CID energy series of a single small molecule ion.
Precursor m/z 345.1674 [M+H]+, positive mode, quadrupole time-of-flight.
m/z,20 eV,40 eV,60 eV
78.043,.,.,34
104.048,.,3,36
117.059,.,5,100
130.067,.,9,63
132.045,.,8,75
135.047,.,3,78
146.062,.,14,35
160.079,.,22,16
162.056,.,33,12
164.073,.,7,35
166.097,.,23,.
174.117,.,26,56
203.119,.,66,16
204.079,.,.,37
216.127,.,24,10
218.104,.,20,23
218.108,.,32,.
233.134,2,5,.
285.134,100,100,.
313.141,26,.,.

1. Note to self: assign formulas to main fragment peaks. 313.141 C15H17N6O2+; 218.108 C12H14N2O2+; 203.119 C12H15N2O+; 174.117 C11H14N2+; 164.073 C9H10NO2+; 162.056 C9H8NO2+; 160.079 C10H10NO+; 146.062 C9H8NO+
2. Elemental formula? C16H20N6O3
3. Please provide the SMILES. n1(CC(=O)N2CCN(c3ccc(C(=O)OC)cc3)CC2C)cnnn1
